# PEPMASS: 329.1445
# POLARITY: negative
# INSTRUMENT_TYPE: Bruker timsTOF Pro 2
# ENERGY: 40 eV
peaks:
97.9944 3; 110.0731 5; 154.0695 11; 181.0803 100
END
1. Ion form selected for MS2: [M-H]-
2. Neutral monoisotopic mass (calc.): 330.1514
3. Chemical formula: C17H22N4OS
4. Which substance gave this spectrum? 3-{4H,5H,6H,7H,8H,9H-cycloocta[d][1,3]thiazol-2-yl}-1-[2-(pyridin-2-yl)ethyl]urea
5. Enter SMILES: O=C(NCCc1ccccn1)Nc1nc2c(s1)CCCCCC2
